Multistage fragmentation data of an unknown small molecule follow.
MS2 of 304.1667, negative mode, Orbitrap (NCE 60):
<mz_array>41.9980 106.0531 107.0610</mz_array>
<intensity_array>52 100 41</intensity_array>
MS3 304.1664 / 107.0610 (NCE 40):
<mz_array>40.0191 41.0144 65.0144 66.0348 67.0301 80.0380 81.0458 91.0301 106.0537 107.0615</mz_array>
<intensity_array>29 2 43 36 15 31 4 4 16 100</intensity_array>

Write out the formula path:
C16H22N3O3-, minus C10H15NO3 gives C6H7N2-
Question: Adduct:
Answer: [M-H]-
Question: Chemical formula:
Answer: C16H23N3O3
Question: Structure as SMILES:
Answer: CCn1cc(C(=O)N2CCCCC2CC(=O)O)c(C2CC2)n1
